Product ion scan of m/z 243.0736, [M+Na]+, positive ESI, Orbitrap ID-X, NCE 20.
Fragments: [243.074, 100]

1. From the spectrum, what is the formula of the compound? C11H12N2O3
